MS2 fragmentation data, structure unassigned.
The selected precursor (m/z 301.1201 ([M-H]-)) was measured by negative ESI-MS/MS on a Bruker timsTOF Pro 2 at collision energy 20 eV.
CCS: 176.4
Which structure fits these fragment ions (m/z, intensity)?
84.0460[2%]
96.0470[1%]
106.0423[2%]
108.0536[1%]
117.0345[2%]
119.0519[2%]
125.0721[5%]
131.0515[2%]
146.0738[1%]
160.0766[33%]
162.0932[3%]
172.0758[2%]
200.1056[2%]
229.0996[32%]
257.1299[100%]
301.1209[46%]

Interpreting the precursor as [M-H]- gives M = 301.1201 + 1.0073, i.e. 302.1274 Da.
How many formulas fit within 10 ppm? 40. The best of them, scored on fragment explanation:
C9H18N8O2S +0.1 ppm, 100%
C16H18N2O4 +2.4 ppm, 100%
C10H19N6O3P +5.8 ppm, 100%
C9H15FN8O3 +7.5 ppm, 100%
Result: C16H18N2O4 (+2.4 ppm, RDBE 9). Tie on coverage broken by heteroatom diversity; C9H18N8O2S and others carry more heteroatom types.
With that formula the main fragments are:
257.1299 C15H17N2O2-, loss of carbon dioxide (CO2)
229.0996 C13H13N2O2-, loss of C3H4O2
160.0766 C10H10NO-, loss of C6H7NO3
125.0721 C6H9N2O-, loss of C10H8O3
Which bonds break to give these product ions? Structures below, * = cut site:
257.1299 *C1CCC(C(=O)N(C)Cc2cc3ccccc3o2)N1
229.0996 *CC(N*)C(=O)N(C)Cc1cc2ccccc2o1
160.0766 *N(C)Cc1cc2ccccc2o1
125.0721 *C1CCC(C(=O)N(*)C)N1
Our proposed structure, CN(Cc1cc2ccccc2o1)C(=O)C1CCC(C(=O)O)N1, matches the formula C16H18N2O4.
